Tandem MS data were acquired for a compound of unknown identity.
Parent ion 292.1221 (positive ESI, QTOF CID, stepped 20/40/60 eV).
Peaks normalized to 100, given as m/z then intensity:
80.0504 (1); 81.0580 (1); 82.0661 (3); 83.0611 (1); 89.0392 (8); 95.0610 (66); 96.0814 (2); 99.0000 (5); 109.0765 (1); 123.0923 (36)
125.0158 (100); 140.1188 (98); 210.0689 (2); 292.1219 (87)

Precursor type [M+H]+; M(neutral) = 292.1221 - 1.0073 = 291.1148 Da.
Elemental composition C15H18ClN3O (+3.4 ppm, RDBE 8), picked from 27 formulas within 10 ppm.
Main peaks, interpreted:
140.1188 C7H14N3+, loss of C8H5ClO
125.0158 C7H6Cl+, loss of C8H13N3O; chlorobenzyl
123.0923 C7H11N2+, loss of C8H8ClNO
95.0610 C5H7N2+, loss of C10H12ClNO
89.0392 C7H5+, loss of C8H14ClN3O
Assign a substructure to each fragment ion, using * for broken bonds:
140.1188 *NCCCc1cnn(C)c1
125.0158 *Cc1ccc(Cl)cc1
123.0923 *CCCc1cnn(C)c1
95.0610 *Cc1cnn(C)c1
Taken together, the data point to C(C(=O)NCCCc1cnn(C)c1)c1ccc(Cl)cc1 (C15H18ClN3O).
